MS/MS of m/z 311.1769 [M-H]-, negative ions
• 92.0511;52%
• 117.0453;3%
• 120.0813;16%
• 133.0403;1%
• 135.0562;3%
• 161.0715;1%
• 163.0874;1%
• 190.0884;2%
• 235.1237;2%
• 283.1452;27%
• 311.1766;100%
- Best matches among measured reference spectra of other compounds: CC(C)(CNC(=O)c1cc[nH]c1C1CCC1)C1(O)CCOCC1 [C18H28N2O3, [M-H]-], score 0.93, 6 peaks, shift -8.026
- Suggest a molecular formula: C19H24N2O2
- So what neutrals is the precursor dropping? C2H4 (ethylene) to 283.1452
- Give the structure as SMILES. Cc1cccc(CC(CO)NC(=O)c2cc[nH]c2C2CCC2)c1
- Proposed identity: 2-cyclobutyl-N-[1-hydroxy-3-(3-methylphenyl)propan-2-yl]-1H-pyrrole-3-carboxamide
- Which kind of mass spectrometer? Bruker timsTOF Pro 2
- Energy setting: 20/40/60 eV combined
- CCS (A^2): 178.4
